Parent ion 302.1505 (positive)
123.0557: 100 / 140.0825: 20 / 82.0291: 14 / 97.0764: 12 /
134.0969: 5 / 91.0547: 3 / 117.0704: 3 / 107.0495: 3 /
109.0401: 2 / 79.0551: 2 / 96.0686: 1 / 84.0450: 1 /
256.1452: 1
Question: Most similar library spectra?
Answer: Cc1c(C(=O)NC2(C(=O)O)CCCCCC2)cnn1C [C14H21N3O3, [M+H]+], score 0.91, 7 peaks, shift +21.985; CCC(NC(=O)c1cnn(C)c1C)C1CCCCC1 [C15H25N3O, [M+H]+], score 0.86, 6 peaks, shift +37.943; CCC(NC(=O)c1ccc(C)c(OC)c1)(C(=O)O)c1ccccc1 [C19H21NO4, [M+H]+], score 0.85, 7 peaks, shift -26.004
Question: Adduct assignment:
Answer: [M+H]+
Question: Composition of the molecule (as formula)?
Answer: C16H19N3O3
Question: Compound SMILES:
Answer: CCC(NC(=O)c1cn(C)nc1C)(C(=O)O)c1ccccc1
Question: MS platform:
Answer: Bruker timsTOF Pro 2
Question: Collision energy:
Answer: 40 eV
Question: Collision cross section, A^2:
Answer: 176.8
